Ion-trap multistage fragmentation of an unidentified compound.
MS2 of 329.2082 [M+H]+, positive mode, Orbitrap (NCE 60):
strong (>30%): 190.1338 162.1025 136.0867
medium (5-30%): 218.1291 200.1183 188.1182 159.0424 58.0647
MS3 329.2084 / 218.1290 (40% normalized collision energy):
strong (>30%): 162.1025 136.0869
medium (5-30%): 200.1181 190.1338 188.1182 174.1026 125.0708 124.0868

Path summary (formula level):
C17H25N6O+, minus C5H9N3 gives C12H16N3O+
Neutral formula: C17H24N6O
Assigned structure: Cc1cc(C)nc(N2CCC(C(=O)NCCn3cccn3)CC2)n1
